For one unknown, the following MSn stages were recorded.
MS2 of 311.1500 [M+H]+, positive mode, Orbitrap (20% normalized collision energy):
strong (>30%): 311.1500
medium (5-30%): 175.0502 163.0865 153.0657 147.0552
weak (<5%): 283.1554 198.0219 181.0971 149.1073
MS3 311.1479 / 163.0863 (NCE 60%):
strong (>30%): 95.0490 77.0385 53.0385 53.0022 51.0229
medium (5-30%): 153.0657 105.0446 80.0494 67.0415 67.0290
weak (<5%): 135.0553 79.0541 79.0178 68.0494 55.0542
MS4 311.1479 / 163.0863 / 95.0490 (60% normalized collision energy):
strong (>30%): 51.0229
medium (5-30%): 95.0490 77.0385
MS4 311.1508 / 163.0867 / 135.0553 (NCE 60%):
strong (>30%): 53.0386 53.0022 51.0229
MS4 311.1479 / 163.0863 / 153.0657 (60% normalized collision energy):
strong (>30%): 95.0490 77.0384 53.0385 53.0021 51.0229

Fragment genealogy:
C17H19N4O2+, minus C8H8N2O gives C9H11N2O+, minus C2H4 gives C7H7N2O+
- So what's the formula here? C17H18N4O2
- Write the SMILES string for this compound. CCn1nc(C2CC2)cc1C(=O)N1CC(=O)Nc2ccccc21
